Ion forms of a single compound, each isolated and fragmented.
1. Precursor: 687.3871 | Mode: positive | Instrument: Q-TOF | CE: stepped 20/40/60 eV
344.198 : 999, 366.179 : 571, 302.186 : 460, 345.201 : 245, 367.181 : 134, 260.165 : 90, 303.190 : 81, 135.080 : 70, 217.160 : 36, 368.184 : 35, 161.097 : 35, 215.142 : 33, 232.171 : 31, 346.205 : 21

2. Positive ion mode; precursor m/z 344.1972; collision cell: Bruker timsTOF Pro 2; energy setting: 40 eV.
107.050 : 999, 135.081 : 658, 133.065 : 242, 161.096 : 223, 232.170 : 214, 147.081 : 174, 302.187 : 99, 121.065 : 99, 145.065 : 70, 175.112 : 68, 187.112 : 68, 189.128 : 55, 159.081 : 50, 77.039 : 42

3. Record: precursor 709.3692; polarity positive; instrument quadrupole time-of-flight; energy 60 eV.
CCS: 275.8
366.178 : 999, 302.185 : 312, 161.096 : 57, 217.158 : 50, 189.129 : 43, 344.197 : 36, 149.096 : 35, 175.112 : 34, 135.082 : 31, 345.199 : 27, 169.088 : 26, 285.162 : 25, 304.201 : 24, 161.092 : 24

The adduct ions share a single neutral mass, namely 343.1899 from 687.3871 as [2M+H]+; 343.1899 from 344.1972 as [M+H]+; 343.1900 from 709.3692 as [2M+Na]+.
{"formula": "C19H25N3O3", "fragments": "from the [2M+Na]+ precursor, 366.178 C19H25N3NaO3+; 217.158 C15H21O+; 189.129 C13H17O+; 161.096 C11H13O+; 149.096 C10H13O+", "smiles": "CCOc1ccc(CCC2CCN(C(=O)c3noc(C)n3)CC2)cc1"}
